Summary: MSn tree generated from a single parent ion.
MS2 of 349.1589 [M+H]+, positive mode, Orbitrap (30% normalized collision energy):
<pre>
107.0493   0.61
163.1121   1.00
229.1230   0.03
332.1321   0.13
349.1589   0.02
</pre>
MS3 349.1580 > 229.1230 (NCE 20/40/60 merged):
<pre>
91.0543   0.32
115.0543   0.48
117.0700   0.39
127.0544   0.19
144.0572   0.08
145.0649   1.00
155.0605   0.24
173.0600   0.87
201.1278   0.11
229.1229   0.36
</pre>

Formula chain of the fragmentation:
C18H25N2O3S+ -(C3H8N2OS)-> C15H17O2+
Which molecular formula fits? C18H24N2O3S. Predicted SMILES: CCCCOc1ccc(CCC=C2SC(=O)N(CCN)C2=O)cc1.
